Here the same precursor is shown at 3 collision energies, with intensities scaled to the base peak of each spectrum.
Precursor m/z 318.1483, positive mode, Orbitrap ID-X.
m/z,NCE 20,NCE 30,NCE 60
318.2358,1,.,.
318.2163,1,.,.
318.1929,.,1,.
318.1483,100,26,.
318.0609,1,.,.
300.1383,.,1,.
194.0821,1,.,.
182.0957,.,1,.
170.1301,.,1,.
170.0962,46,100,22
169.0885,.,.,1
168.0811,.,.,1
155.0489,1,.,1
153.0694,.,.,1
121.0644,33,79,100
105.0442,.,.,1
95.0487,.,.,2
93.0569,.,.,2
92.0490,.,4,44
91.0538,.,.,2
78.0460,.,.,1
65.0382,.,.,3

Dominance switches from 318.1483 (C21H20NO2+) to 121.0644 (C8H9O+) across the collision energy range.
adduct	[M+H]+
fragments	170.0962 C12H12N+, 121.0644 C8H9O+, 92.0490 C6H6N+
formula	C21H19NO2
smiles	COc1ccc(CC(=O)N(c2ccccc2)c2ccccc2)cc1
